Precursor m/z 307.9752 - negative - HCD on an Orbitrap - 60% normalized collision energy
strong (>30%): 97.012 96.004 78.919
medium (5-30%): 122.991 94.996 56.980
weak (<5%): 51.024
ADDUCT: [M-H]-
FORMULA: C13H12BrNOS
SMILES: C(=O)(Cc1cccs1)Nc1ccc(Br)c(C)c1
